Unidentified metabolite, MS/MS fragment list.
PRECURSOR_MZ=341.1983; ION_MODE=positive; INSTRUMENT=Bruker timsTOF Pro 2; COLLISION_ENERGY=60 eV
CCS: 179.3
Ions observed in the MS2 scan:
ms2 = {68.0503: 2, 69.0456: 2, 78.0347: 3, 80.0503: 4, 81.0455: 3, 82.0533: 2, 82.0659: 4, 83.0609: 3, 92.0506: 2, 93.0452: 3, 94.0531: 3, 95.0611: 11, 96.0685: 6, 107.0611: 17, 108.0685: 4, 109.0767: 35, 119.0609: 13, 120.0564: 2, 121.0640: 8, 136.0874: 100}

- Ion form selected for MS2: [M+H]+
- Formula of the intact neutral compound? C19H24N4O2
- List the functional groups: tertiary amine, benzene ring, pyrrolidine, pyrimidine
- Compound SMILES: CN(C)c1ncc(CN2CCCC2c2cccc3c2OCCO3)cn1
